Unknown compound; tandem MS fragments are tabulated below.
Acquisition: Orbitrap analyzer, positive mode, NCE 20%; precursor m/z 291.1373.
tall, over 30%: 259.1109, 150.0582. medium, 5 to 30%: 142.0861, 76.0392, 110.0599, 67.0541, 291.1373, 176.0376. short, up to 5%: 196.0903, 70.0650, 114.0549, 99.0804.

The [M+H]+ assignment implies a neutral mass of 291.1373 - 1.0073 = 290.1300 Da.
Mass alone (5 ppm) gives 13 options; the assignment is C12H22N2O4S, error 0.0 ppm, RDBE 3.
Fragment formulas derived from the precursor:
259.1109 C11H19N2O3S+, loss of methanol (CH4O)
150.0582 C5H12NO2S+, loss of C7H11NO2
142.0861 C7H12NO2+, loss of C5H11NO2S
110.0599 C6H8NO+, loss of C6H15NO3S
67.0541 C5H7+, loss of C7H16N2O4S
Fragment-to-structure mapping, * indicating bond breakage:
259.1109 *C1(CNC(=O)N2CCS(=O)(=O)CC2C)CCC1
150.0582 *N1CCS(=O)(=O)CC1C
142.0861 *C(=O)NCC1(OC)CCC1
110.0599 *C(=O)NCC1(*)CCC1
What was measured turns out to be COC1(CNC(=O)N2CCS(=O)(=O)CC2C)CCC1, i.e. C12H22N2O4S.
